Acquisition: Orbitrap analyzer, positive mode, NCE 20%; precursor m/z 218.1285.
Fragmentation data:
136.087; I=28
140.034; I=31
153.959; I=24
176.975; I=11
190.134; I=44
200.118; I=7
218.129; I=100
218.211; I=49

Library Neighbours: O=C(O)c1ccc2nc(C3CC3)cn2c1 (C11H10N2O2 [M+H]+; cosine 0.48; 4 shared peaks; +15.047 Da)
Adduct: [M+H-H2O]+
Formula: C12H17N3O2
Smiles: Cc1cc(C)nc(N2CCC(C(=O)O)CC2)n1
